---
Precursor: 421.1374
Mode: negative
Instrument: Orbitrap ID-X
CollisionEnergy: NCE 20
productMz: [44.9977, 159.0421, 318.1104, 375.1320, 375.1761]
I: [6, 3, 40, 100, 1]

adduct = [M+HCOO]-
formula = C20H19F3N2O2
fragments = 375.1320 C20H18F3N2O2-; 159.0421 C8H6F3-
groups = amide; benzene ring; trifluoromethyl
smiles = CNC(=O)C(NC(=O)C1CC1c1ccc(C(F)(F)F)cc1)c1ccccc1
